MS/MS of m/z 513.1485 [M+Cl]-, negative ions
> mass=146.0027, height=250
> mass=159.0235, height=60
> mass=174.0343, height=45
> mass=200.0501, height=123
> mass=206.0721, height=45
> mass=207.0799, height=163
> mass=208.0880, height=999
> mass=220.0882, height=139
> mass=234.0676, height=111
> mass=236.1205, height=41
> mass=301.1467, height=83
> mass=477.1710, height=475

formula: C24H26N6O3S
precursor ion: C24H26ClN6O3S-
fragments: 477.1710 C24H25N6O3S-; 208.0880 C13H10N3-; 146.0027 C3H4N3O2S-
rdbe: 15
groups: amide; sulfonamide; benzene ring; piperidine; imidazole
name: N-[4-(1H-1,3-BENZODIAZOL-2-YL)PHENYL]-1-[(1-ETHYL-1H-IMIDAZOL-4-YL)SULFONYL]PIPERIDINE-3-CARBOXAMIDE
smiles: CCn1cnc(S(=O)(=O)N2CCCC(C(=O)Nc3ccc(-c4nc5ccccc5[nH]4)cc3)C2)c1
instrument: Orbitrap ID-X
collision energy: stepped or merged NCE 15/20/60
